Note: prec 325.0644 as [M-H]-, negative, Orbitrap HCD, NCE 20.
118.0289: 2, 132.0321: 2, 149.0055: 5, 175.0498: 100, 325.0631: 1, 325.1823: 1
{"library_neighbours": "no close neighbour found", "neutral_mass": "326.0725", "formula": "C17H14N2O3S", "fragments": "175.0498 C9H7N2O2-; 149.0055 C8H5OS-", "smiles": "OC(CNc1nc2ccccc2o1)c1ccc(-c2ccco2)s1"}
